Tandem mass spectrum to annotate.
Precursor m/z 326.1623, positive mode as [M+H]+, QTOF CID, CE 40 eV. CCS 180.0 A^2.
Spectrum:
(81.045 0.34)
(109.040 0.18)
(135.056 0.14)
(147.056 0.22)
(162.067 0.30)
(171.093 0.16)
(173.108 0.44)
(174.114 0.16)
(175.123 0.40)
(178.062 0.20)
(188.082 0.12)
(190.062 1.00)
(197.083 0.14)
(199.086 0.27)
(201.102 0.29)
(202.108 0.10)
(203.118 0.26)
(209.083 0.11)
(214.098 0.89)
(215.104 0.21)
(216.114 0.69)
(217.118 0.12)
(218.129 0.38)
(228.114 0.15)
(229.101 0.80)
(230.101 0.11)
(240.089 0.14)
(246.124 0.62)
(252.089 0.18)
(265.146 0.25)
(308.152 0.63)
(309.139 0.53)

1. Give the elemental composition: C17H19N5O2
2. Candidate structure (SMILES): NC(=O)c1ccc(N2CCCCC2)c(NC(=O)c2ccncn2)c1
